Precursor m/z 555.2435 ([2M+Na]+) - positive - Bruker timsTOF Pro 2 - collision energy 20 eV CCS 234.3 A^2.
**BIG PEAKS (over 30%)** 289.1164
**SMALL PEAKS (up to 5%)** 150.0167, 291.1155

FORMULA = C13H18N2O4
GROUPS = carboxylic acid; amide
SMILES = Cc1ocnc1C(=O)NC1(C(=O)O)CCC(C)CC1
